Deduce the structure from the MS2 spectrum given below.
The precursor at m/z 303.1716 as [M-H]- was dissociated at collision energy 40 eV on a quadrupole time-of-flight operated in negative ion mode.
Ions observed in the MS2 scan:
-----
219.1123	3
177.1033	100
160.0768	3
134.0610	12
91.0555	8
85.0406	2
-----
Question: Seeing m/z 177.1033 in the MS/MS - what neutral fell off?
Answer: C7H10O2
Question: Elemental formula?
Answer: C17H24N2O3
Question: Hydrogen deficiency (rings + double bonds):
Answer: 7
Question: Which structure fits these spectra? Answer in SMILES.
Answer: c1c(C)cccc1C(=O)NCCNC(=O)CC1(O)CCCC1
Question: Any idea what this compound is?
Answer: 2-(1-hydroxycyclopentyl)-N-{2-[(3-methylphenyl)formamido]ethyl}acetamide
